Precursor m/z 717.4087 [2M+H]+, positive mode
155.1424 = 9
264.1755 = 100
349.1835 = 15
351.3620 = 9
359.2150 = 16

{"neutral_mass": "358.2005", "formula": "C19H26N4O3", "groups": "amide; methoxy; pyridine; pyrrolidine; pyrazole", "smiles": "N1(C(=O)CCc2c(C)n[nH]c2C)CC(OC)CC1COc1cccnc1", "instrument": "Bruker timsTOF Pro 2", "collision_energy": "40 eV", "ccs": "257.3"}
